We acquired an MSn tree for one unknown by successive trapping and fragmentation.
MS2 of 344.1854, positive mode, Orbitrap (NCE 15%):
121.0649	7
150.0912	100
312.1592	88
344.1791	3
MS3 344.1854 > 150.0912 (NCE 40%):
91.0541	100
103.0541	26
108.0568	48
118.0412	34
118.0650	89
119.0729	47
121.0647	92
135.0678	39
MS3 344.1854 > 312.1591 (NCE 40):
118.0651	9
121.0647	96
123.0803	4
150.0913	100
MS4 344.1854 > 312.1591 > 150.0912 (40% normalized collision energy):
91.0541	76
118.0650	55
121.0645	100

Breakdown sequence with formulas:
C20H26NO4+ -(C11H14O3)-> C9H12NO+
C20H26NO4+ -(CH4O)-> C19H22NO3+ -(C10H10O2)-> C9H12NO+
Q: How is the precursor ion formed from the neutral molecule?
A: [M+H]+
Q: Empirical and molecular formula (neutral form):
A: C20H25NO4
Q: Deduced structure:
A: COc1ccc(CCC(=O)NCC(OC)c2cccc(OC)c2)cc1
